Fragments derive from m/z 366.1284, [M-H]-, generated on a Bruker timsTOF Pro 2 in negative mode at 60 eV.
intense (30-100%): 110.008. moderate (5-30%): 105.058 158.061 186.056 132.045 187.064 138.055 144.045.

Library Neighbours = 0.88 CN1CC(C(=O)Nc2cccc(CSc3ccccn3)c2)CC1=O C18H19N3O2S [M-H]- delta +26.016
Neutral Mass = 367.1354
Formula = C20H21N3O2S
Smiles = O=C(Nc1cccc(CSc2ccccn2)c1)C1CC(=O)N(C2CC2)C1
